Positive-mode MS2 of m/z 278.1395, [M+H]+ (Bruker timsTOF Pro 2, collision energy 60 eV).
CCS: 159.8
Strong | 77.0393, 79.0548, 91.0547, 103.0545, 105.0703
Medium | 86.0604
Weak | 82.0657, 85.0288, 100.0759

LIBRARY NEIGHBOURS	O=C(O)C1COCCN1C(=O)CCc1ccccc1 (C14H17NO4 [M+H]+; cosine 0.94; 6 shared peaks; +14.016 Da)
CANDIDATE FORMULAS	C15H19NO4 (+2.9 ppm), C13H16FN5O (-6.0 ppm), C6H18F3N7S (+9.3 ppm); 16 CHNOPSFCl formulas within 10 ppm
FORMULA	C15H19NO4
GROUPS	carboxylic acid, amide, benzene ring, morpholine
SMILES	O=C(O)CC1CN(C(=O)CCc2ccccc2)CCO1
